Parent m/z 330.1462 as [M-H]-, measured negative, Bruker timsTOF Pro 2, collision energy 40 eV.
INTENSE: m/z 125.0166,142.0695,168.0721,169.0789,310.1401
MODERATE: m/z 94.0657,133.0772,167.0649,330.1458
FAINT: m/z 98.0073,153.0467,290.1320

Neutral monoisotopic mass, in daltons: 331.1530. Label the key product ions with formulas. 310.1401 C15H21FN3OS-; 168.0721 C8H12N2S-; 142.0695 C7H12NS-. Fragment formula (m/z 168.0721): C8H12N2S-. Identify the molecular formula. C15H23F2N3OS. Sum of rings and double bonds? 5. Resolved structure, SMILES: Cc1nc(CC(C)C)c(NC(=O)N2CCCC(F)(F)CC2)s1.
